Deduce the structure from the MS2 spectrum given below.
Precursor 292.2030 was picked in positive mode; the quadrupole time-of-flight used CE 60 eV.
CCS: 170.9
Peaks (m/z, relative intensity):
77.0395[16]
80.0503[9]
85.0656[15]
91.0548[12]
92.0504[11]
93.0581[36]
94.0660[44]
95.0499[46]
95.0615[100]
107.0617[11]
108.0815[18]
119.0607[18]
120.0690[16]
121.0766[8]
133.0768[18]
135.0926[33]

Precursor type [M+H]+; M(neutral) = 292.2030 - 1.0073 = 291.1957 Da.
Mass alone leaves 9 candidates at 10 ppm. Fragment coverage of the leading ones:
C13H26FN3O3 -0.3 ppm, 6%
C9H25N9S +1.2 ppm, 50%
C16H25N3O2 +3.6 ppm, 100%
C11H23F2N7 -8.8 ppm, 54%
C9H22FN9O +8.9 ppm, 72%
With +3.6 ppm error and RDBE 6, C16H25N3O2 fits the fragments better than the alternatives.
The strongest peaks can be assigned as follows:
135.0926 C8H11N2+, loss of C8H15NO2
133.0768 C8H9N2+, loss of C8H17NO2
119.0607 C7H7N2+, loss of C9H19NO2
108.0815 C7H10N+, loss of C9H16N2O2
95.0615 C5H7N2+, loss of C11H19NO2
95.0499 C6H7O+, loss of C10H19N3O
94.0660 C6H8N+, loss of C10H18N2O2
93.0581 C6H7N+, loss of C10H19N2O2
77.0395 C6H5+, loss of C10H21N3O2
Here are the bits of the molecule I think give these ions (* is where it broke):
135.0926 *CCC(C*)c1cnn(C)c1
133.0768 *CCC(C*)c1cnn(C)c1
95.0615 *C(*)c1cnn(C)c1
95.0499 *C(=O)C1(*)CCCC1
The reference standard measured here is 4-[1-(1-ethoxycyclopentanecarbonyl)pyrrolidin-3-yl]-1-methyl-1H-pyrazole, C16H25N3O2, CCOC1(C(=O)N2CCC(c3cnn(C)c3)C2)CCCC1.
WARNING: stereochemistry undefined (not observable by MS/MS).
